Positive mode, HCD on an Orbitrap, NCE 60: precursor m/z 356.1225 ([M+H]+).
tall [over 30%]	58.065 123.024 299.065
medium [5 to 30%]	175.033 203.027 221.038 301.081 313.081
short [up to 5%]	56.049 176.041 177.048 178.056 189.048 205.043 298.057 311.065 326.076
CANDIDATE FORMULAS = C11H19F6N3OS (-0.2 ppm), C19H18FN3OS (-0.7 ppm), C17H20F2NO3P (+0.9 ppm), C8H18ClF4N7O2 (+1.6 ppm), C13H23ClF5NS (-2.2 ppm); 44 CHNOPSFCl formulas within 5 ppm
FORMULA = C19H18FN3OS
GROUPS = ketone; tertiary amine; benzene ring; pyridine; thiophene; aryl fluoride
SMILES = CCN1CCc2nc3sc(C(=O)c4ccc(F)cc4)c(N)c3cc2C1
